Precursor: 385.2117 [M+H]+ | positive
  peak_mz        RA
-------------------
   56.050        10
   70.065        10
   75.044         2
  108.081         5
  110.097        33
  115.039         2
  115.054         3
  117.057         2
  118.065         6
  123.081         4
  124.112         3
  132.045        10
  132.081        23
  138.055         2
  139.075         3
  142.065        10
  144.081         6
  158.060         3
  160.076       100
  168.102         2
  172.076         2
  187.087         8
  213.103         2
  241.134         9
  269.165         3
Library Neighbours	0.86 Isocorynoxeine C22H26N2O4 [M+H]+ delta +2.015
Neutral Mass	384.2049
Candidate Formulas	C12H26F2N8O4 (-0.2 ppm), C17H29ClN6O2 (+1.0 ppm), C22H28N2O4 (-1.3 ppm), C14H30ClFN6O3 (-2.0 ppm), C19H29FN2O5 (-4.2 ppm); 31 CHNOPSFCl formulas within 5 ppm
Formula	C22H28N2O4
Groups	ester, lactam, methoxy, tertiary amine, benzene ring, piperidine, pyrrolidine
Smiles	CCC1CN2CCC3(C(=O)Nc4ccccc43)C2CC1C(=COC)C(=O)OC
Main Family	Rubiaceae
Instrument	Orbitrap ID-X
Collision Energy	NCE 60
